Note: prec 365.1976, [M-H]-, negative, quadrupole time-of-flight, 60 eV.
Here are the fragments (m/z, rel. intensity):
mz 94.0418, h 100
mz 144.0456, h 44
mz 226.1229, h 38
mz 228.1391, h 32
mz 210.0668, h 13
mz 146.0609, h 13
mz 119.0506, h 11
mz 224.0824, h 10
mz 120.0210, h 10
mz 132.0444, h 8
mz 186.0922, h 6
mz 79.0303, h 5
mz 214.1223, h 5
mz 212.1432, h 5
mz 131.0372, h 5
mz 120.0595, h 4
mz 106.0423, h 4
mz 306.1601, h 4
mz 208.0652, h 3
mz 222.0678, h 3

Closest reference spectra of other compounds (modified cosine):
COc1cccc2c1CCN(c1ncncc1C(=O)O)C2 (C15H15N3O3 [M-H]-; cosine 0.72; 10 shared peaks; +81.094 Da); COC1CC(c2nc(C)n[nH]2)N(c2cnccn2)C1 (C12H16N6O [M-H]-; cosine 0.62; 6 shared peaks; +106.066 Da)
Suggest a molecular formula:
C21H26N4O2
Identify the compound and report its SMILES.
C1CCCC(C2Cc3ccc(OC)cc3CN2C(=O)Nc2ccncn2)C1
